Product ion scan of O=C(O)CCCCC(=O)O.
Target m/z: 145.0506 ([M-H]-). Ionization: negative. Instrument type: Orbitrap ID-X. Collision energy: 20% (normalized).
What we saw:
strong (>30%): 83.0497 [C5H7O-] 101.0602 [C5H9O2-] 145.0500 [C6H9O4-]
medium (5-30%): 127.0394 [C6H7O3-]
weak (<5%): 81.0341 [C5H5O-]
